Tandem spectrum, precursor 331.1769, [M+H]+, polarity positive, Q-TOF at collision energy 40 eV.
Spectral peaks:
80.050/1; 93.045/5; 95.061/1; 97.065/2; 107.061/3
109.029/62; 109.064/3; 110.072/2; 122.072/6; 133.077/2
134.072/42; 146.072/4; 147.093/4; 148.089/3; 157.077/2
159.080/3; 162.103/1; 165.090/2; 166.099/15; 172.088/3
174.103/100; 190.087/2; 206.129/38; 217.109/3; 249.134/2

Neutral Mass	330.1692
Formula	C17H22N4O3
Smiles	COC1CC(CNC(=O)c2occc2C)N(c2cc(C)ncn2)C1
Name	N-{[(2S,4S)-4-methoxy-1-(6-methylpyrimidin-4-yl)pyrrolidin-2-yl]methyl}-3-methylfuran-2-carboxamide
